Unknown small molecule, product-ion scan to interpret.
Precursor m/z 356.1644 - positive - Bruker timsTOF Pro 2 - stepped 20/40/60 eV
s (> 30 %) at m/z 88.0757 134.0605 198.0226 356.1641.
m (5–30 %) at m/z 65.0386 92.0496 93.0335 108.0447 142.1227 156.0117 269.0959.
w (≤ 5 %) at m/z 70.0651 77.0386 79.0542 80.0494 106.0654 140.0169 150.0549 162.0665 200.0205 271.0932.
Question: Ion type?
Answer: [M+H]+
Question: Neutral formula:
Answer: C16H25N3O4S
Question: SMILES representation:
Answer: CC(=O)Nc1ccc(S(=O)(=O)NCC(C)(C)N2CCOCC2)cc1
